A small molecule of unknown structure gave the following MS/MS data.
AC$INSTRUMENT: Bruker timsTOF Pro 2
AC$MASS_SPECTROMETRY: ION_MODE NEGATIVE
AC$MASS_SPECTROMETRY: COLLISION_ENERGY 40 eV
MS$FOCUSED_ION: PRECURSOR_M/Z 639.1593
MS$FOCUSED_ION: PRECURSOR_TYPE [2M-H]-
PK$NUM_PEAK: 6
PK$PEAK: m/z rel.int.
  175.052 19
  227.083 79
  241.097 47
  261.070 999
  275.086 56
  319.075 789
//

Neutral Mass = 320.0831
Precursor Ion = C30H31N4O8S2-
Fragments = 275.086 C14H15N2O2S-; 261.070 C13H13N2O2S-
Formula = C15H16N2O4S
Rdbe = 9
Groups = carboxylic acid, amide, benzene ring, thiazole
Smiles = n1c(C(=O)Nc2cccc(OCC(=O)O)c2)csc1C(C)C
